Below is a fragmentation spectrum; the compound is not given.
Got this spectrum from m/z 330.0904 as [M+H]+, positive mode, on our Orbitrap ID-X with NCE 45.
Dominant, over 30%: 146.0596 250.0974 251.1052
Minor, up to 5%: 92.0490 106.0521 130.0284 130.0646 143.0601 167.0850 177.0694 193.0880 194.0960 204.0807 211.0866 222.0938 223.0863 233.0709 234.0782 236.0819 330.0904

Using [M+H]+, the arithmetic 330.0904 - 1.0073 gives 329.0831 Da for M.
Q: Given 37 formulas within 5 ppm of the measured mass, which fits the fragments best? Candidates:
C8H16F5N3O3S -0.4 ppm, 68%
C16H15N3O3S -0.9 ppm, 99%
C8H17ClFN7O2S -1.8 ppm, 98%
The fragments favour C16H15N3O3S (-0.9 ppm; RDBE 11).
Fragment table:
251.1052 C15H13N3O+, loss of CH3O2S
250.0974 C15H12N3O+, loss of CH4O2S
236.0819 C14H10N3O+, loss of C2H6O2S
Output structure Cc1nn(-c2ccc(NS(C)(=O)=O)cc2)c(=O)c2ccccc12, formula C16H15N3O3S.
